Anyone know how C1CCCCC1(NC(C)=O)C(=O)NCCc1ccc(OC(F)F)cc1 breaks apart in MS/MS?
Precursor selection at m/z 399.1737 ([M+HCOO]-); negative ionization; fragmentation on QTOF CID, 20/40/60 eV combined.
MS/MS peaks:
106.043 3 C7H6O-
141.103 21 C7H13N2O-
157.048 22 C8H7F2O-
165.103 6 C9H13N2O-
183.114 21 C9H15N2O2-
311.159 29 C16H21F2N2O2-
353.169 100 C18H23F2N2O3-
Ion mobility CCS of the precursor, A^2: 187.2
